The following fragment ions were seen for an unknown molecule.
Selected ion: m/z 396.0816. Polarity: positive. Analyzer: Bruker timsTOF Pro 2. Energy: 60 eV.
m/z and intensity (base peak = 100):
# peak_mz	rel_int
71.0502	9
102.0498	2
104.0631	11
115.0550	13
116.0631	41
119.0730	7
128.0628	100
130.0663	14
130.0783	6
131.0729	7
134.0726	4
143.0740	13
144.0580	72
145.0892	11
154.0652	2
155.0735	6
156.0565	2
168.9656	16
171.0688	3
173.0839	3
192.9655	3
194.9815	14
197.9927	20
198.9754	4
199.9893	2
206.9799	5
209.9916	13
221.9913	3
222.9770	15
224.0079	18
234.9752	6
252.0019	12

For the [M+H]+ case the neutral comes to 396.0816 - 1.0073 = 395.0743 Da.
The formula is C18H22BrNO4 (+2.8 ppm, RDBE 8).
Fragment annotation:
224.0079 C10H11BrN+, loss of C8H12O4
222.9770 C10H8BrO+, loss of C8H15NO3
197.9927 C8H9BrN+, loss of C10H14O4
168.9656 C7H6Br+, loss of C11H17NO4
144.0580 C10H8O+, loss of C8H15BrNO3
128.0628 C10H8+, loss of C8H15BrNO4
116.0631 C9H8+, loss of C9H15BrNO4
Suggested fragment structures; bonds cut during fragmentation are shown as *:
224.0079 *C1CN(*)CC1c1ccc(Br)cc1
168.9656 *C(*)c1ccc(Br)cc1
This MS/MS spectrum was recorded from COC(=O)C1CN(C(=O)CC2CCCO2)CC1c1ccc(Br)cc1, which has the formula C18H22BrNO4.
